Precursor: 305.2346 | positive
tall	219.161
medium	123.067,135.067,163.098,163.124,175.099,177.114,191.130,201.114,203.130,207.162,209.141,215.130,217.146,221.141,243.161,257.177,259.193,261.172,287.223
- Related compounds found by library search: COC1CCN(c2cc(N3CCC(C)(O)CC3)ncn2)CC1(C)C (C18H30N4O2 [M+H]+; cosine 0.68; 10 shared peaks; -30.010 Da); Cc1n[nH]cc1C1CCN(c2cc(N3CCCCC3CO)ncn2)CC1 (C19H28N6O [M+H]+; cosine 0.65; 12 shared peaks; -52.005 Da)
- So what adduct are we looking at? [M+H]+
- Molecular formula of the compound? C17H28N4O
- Peak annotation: 261.172 C14H21N4O+, 259.193 C15H23N4+, 243.161 C14H19N4+, 221.141 C11H17N4O+, 219.161 C12H19N4+, 163.098 C8H11N4+, 135.067 C6H7N4+, 123.067 C5H7N4+
- 2D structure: CC1CC(C)CN(c2cc(N3CCC(C(C)O)C3)ncn2)C1
- Name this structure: 1-{1-[6-(3,5-dimethylpiperidin-1-yl)pyrimidin-4-yl]pyrrolidin-3-yl}ethan-1-ol
- Instrument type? Bruker timsTOF Pro 2
- Collision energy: 60 eV
- Collision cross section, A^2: 180.1
